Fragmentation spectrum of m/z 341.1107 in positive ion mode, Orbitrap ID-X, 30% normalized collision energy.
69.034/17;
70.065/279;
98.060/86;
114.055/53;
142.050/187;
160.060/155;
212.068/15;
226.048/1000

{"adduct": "[M+H]+", "neutral_mass": "340.1035", "formula": "C16H15F3N2O3", "precursor_ion": "C16H16F3N2O3+", "fragments": "226.048 C11H7F3NO+; 142.050 C6H8NO3+; 114.055 C5H8NO2+; 98.060 C5H8NO+; 70.065 C4H8N+", "groups": "carboxylic acid, amide, benzene ring, indole, pyrrolidine, trifluoromethyl", "smiles": "Cn1c(C(=O)N2CCC(C(=O)O)C2)cc2cc(C(F)(F)F)ccc21"}
